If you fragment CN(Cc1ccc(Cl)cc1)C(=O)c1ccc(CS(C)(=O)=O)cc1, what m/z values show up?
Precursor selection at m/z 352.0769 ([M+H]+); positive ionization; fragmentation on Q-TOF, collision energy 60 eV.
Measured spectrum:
89.039 13
90.046 6
99.000 8
107.050 3
120.081 4
125.016 100
Ion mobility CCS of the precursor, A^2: 188.9
